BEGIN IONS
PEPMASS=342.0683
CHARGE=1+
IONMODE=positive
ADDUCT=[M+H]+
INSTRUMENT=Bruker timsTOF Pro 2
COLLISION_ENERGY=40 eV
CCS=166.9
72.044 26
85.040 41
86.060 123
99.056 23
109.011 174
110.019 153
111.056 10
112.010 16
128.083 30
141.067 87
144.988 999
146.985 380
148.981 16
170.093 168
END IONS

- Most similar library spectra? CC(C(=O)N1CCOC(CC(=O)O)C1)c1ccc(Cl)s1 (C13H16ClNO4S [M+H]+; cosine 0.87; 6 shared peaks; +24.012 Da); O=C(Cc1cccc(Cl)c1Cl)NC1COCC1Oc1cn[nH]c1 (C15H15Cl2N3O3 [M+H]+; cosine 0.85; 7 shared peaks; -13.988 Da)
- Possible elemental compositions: C11H19NO7S2 (+2.1 ppm), C14H16ClN3O3S (+2.7 ppm), C12H12FN5O4S (+4.8 ppm), C15H14F2NO4P (-5.4 ppm), C19H16ClNOS (-9.1 ppm); 106 CHNOPSFCl formulas within 10 ppm
- Proposed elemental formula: C14H16ClN3O3S
- Give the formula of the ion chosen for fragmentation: C14H17ClN3O3S+
- Fragment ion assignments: 170.093 C7H12N3O2+; 144.988 C6H6ClS+; 110.019 C6H6S+; 109.011 C6H5S+; 86.060 C4H8NO+
- Write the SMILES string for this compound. Cc1nnc(C2CN(C(=O)C(C)c3ccc(Cl)s3)CCO2)o1
